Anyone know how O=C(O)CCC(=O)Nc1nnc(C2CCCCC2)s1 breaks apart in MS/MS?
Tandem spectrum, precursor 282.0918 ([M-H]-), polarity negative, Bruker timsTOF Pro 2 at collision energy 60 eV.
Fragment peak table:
72.988   628; 93.045   99; 97.041   999; 99.010   568; 99.012   118; 99.015   114
